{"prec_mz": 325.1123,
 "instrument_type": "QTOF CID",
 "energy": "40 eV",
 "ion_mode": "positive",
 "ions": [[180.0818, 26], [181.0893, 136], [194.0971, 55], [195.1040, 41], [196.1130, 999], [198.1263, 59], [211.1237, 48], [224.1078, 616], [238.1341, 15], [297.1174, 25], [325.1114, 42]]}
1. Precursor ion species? [M+H]+
2. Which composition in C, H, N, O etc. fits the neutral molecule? C17H16N4OS
3. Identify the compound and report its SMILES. Cc1ccc2nc3c(c(C(=O)Nc4nncs4)c2c1)CCCC3
